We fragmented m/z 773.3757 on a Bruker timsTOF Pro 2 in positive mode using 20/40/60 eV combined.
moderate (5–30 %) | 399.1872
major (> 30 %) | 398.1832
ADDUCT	[2M+Na]+
FORMULA	C23H25N3O2
